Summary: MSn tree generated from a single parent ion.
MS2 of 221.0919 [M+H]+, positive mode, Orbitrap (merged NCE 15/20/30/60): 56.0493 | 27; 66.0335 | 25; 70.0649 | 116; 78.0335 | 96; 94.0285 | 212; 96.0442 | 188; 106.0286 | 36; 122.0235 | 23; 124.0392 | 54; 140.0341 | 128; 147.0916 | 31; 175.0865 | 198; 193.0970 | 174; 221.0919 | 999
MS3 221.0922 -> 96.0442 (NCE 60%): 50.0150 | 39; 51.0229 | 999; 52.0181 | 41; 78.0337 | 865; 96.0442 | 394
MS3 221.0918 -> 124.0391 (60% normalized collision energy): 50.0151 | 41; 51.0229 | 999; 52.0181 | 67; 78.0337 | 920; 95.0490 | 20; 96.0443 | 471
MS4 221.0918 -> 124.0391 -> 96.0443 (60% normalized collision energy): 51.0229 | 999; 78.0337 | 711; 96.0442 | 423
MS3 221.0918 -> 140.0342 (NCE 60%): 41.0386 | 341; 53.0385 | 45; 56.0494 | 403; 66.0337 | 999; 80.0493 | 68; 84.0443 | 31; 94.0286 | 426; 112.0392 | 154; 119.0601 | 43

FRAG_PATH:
C11H13N2O3+ -(C6H7NO2)-> C5H6NO+
C11H13N2O3+ -(C5H7NO)-> C6H6NO2+ -(CO)-> C5H6NO+
formula	C11H12N2O3
smiles	O=C(O)c1cccc(C(=O)N2CCCC2)n1
